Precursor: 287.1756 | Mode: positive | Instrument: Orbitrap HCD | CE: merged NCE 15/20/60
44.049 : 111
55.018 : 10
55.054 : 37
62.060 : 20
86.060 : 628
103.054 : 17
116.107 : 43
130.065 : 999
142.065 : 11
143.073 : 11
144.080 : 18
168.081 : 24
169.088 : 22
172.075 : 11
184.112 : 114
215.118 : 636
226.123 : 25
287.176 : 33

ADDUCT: [M+H]+
NEUTRAL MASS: 286.1681
CANDIDATE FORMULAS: C8H24FN6O2P (+0.3 ppm), C9H24ClFN6O (-0.3 ppm), C17H22N2O2 (+0.7 ppm), C10H22N8S (-1.7 ppm), C7H20F2N8O2 (+2.1 ppm); 9 CHNOPSFCl formulas within 5 ppm
FORMULA: C17H22N2O2
FRAGMENTS: 215.118 C13H15N2O+, 130.065 C9H8N+, 116.107 C6H14NO+, 86.060 C4H8NO+, 55.054 C4H7+, 44.049 C2H6N+
RDBE: 8
SMILES: C=C(C)COCCNC(=O)CCc1c[nH]c2ccccc12
